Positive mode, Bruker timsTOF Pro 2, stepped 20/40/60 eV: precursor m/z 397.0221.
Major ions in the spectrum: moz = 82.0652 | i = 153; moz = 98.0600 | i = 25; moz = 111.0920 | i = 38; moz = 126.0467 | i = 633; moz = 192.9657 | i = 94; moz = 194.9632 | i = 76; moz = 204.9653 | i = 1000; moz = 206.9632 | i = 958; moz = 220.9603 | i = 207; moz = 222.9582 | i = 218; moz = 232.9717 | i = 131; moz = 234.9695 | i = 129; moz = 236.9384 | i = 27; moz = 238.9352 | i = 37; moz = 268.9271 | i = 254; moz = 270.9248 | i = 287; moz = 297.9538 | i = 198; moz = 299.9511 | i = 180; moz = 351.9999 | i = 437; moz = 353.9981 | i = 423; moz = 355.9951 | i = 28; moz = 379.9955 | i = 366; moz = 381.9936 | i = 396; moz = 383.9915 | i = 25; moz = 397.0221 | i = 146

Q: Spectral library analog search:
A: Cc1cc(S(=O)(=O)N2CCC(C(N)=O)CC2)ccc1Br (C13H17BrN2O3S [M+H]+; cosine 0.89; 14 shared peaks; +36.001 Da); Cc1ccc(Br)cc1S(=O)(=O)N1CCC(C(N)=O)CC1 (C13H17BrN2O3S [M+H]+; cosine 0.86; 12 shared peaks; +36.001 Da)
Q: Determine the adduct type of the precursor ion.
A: [M+H]+
Q: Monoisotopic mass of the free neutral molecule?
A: 396.0143
Q: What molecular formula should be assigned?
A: C16H17BrN2O3S
Q: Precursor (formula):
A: C16H18BrN2O3S+
Q: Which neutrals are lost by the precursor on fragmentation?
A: H3N (ammonia) to 379.9955; CH3NO (formamide (or NH3 + CO)) to 351.9999
Q: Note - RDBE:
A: 9
Q: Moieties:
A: amide; sulfonamide; benzene ring; piperidine; aryl bromide
Q: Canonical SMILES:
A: O=S(=O)(c1ccc(Br)c2ccccc12)N1CCC(C(N)=O)CC1
